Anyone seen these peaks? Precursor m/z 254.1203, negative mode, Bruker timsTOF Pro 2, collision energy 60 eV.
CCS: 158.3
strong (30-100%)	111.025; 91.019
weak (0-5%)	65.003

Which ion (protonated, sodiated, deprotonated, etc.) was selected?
[M-H]-
Assigned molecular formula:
C13H18FNO3
Connectivity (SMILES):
CC(C)C(O)CCNC(=O)c1c(O)cccc1F
Title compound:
2-fluoro-6-hydroxy-N-(3-hydroxy-4-methylpentyl)benzamide
